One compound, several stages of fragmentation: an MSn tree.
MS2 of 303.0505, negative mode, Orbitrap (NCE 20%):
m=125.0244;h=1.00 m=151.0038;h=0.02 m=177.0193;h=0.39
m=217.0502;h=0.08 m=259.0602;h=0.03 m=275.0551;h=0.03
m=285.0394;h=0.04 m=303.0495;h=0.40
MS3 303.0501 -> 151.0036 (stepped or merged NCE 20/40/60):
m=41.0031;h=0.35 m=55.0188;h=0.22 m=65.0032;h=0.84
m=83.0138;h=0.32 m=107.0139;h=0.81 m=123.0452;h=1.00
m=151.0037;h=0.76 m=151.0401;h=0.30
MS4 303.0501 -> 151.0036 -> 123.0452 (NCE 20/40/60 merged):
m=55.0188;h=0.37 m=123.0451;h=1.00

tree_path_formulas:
C15H11O7- -(C8H8O3)-> C7H3O4-
ADDUCT	[M-H]-
FORMULA	C15H12O7
NP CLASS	Shikimates and Phenylpropanoids > Flavonoids > Dihydroflavonols
SMILES	O=C1c2c(O)cc(O)cc2OC(c2c(O)cccc2O)C1O
REPORTED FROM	Scutellaria baicalensis, Scutellaria rehderiana, Scutellaria amoena
